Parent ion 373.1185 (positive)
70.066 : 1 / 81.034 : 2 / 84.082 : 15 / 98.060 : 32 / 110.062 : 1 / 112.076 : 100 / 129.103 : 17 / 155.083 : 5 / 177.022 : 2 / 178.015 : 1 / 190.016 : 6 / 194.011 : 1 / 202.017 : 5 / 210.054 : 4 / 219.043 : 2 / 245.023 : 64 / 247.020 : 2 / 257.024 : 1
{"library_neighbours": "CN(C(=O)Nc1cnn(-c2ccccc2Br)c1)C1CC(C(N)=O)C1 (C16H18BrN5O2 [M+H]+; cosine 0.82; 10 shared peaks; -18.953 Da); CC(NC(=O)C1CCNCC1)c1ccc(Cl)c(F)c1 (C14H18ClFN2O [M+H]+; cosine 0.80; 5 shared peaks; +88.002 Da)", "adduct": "[M+H]+", "formula": "C17H17ClN6O2", "fragments": "245.023 C11H6ClN4O+, 129.103 C6H13N2O+, 112.076 C6H10NO+, 98.060 C5H8NO+, 84.082 C5H10N+", "smiles": "CN(C(=O)Nc1ccn(-c2ccc(Cl)cc2C#N)n1)C1CC(C(N)=O)C1", "instrument": "Bruker timsTOF Pro 2", "collision_energy": "40 eV", "ccs": "189.8"}
